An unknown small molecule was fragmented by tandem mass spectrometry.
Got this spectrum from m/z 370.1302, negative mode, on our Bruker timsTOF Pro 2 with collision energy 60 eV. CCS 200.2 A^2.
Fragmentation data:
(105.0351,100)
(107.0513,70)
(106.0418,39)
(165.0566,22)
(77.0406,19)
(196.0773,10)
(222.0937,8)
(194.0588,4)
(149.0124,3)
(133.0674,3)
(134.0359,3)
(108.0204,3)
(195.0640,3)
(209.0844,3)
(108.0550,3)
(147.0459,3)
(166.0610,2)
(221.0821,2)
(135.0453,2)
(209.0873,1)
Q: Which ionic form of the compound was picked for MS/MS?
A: [M-H]-
Q: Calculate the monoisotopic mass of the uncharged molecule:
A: 371.1369
Q: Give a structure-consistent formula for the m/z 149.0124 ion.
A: C7H3NO3-
Q: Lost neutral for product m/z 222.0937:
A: C5H8O5
Q: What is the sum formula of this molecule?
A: C20H21NO6
Q: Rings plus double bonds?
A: 11
Q: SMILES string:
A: COC(=O)Cc1ccc(OCC(=O)Nc2ccc3c(c2)OCCCO3)cc1
